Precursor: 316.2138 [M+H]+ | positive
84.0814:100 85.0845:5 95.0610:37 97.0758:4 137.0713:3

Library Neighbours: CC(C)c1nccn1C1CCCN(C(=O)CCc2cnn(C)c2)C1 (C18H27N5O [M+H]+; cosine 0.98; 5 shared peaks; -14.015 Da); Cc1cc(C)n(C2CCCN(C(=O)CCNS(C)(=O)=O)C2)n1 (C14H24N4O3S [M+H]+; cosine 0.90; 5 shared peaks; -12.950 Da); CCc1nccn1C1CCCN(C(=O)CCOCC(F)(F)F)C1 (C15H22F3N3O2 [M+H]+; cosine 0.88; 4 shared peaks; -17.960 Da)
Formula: C17H25N5O
Fragments: 97.0758 C5H9N2+, 95.0610 C5H7N2+, 84.0814 C5H10N+
Smiles: CCc1nccn1C1CCCN(C(=O)CCc2cnn(C)c2)C1
Instrument: Bruker timsTOF Pro 2
Collision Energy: 60 eV
Ccs: 171.6
